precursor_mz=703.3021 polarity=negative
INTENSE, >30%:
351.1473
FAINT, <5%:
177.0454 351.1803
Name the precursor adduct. [2M-H]-
Formula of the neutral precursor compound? C19H20N4O3
Compound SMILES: COc1ccc(C2(NC(=O)c3cnc4[nH]c(=O)[nH]c4c3)CCCC2)cc1
Putative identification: N-[1-(4-methoxyphenyl)cyclopentyl]-2-oxo-1H,2H,3H-imidazo[4,5-b]pyridine-6-carboxamide
Instrument: Bruker timsTOF Pro 2
Collision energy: 40 eV
CCS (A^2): 274.2
